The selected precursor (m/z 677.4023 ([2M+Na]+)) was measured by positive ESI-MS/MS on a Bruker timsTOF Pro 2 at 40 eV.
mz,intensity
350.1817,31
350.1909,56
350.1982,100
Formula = C18H25N5O
